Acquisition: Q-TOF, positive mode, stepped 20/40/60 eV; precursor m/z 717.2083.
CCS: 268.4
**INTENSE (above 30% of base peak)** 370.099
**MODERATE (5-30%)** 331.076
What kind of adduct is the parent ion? [2M+Na]+. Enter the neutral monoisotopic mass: 347.1092. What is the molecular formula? C20H17N3OS. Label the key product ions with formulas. 370.099 C20H17N3NaOS+. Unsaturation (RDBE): 14.
